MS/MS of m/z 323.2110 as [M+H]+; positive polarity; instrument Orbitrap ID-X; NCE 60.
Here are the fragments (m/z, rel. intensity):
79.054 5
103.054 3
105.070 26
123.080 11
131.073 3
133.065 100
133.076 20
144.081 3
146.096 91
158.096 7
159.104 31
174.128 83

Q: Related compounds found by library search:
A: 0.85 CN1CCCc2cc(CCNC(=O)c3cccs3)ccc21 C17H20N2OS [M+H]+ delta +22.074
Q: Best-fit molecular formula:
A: C21H26N2O
Q: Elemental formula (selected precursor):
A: C21H27N2O+
Q: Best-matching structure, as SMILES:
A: c1cc(CCNC(=O)c2ccc(C)c(C)c2)cc2c1N(C)CCC2
